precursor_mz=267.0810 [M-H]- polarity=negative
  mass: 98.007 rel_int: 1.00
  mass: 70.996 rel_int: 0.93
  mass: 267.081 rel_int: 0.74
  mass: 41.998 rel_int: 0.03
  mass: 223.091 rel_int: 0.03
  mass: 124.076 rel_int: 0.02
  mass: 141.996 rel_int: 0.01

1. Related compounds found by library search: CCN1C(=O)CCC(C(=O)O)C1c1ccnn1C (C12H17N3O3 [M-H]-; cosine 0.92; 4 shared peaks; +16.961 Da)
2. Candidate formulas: C12H16N2O3S (+0.4 ppm), C12H13F5O (-1.4 ppm), C12H14ClFN4 (-3.1 ppm), C7H11F3N6O2 (-4.8 ppm); 14 CHNOPSFCl formulas within 5 ppm
3. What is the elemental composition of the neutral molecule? C12H16N2O3S
4. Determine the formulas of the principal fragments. 98.007 C4H4NS-, 41.998 CNO-
5. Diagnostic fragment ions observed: 41.998 = cyanate
6. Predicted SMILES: Cc1ncsc1C(=O)N1CCC(CC(=O)O)CC1
7. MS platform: Orbitrap ID-X
8. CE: NCE 20/30/60 merged
